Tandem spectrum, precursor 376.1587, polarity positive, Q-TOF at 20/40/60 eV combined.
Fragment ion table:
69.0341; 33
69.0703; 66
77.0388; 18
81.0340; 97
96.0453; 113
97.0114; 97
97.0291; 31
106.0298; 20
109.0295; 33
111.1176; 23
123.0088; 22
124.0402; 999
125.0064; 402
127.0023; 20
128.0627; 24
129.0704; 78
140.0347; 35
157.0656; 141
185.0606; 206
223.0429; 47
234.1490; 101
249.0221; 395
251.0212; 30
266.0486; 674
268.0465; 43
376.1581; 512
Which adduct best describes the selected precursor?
[M+H]+
Formula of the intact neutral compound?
C20H25NO4S
Annotation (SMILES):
O=C(NC1CCCCCCC1)c1occc1CS(=O)(=O)c1ccccc1
